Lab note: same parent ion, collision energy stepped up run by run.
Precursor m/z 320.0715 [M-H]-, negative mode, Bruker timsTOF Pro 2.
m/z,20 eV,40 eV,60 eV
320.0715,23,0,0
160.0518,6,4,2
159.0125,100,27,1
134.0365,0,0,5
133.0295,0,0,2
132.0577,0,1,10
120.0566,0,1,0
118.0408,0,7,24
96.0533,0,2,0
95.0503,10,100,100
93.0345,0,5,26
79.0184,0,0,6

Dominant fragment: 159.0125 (C6H7O3S-) at low energy, 95.0503 (C6H7O-) at high energy.
FRAGMENTS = 159.0125 C6H7O3S-; 132.0577 C7H6N3-; 118.0408 C6H4N3-; 95.0503 C6H7O-; 93.0345 C6H5O-
FORMULA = C14H15N3O4S
SMILES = Cc1cc(S(=O)(=O)N2CCC(=O)Nc3cccnc32)c(C)o1
